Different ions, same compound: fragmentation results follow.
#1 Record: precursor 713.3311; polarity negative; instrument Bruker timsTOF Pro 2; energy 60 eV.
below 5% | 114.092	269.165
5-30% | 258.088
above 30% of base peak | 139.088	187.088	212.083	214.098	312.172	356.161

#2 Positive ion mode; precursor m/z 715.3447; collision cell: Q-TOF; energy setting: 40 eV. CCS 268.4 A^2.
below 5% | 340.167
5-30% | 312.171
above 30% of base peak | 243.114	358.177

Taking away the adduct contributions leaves 357.1692 from 713.3311 as [2M-H]-; 357.1687 from 715.3447 as [2M+H]+.
1. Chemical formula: C19H23N3O4
2. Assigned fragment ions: from the [2M-H]- precursor, 356.161 C19H22N3O4-; 312.172 C18H22N3O2-; 214.098 C12H12N3O-; 212.083 C12H10N3O-; 139.088 C7H11N2O-
3. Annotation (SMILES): c1(-c2noc(CC(C)(C)C)n2)cccc(C(=O)N2CCCC2C(=O)O)c1
